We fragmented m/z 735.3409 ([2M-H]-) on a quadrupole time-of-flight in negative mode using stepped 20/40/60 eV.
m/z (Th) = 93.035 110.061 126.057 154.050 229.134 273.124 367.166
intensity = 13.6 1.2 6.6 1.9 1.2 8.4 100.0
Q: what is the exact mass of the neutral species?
368.1736
Elemental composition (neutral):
C21H24N2O4
Top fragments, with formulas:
367.166 C21H23N2O4-; 273.124 C15H17N2O3-; 126.057 C6H8NO2-; 93.035 C6H5O-
Ring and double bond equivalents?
11
Predicted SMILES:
C1CCN(CC(=O)NCc2ccccc2COc2ccccc2)C1C(=O)O
